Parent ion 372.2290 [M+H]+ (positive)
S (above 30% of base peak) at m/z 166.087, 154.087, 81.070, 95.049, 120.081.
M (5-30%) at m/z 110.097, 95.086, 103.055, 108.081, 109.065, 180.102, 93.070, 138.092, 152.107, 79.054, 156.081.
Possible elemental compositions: C12H31FN7O3P (+1.9 ppm), C21H29N3O3 (+2.2 ppm), C11H27F2N9O3 (+3.3 ppm), C16H27F2N7O (-7.5 ppm); 43 CHNOPSFCl formulas within 10 ppm. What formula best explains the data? C21H29N3O3. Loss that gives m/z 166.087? C12H18N2O. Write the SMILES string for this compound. O=C1C2CCCCC2C(=O)N1CCC(=O)NCC(c1ccccc1)N(C)C. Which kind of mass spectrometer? Bruker timsTOF Pro 2. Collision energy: 60 eV. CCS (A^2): 188.8.
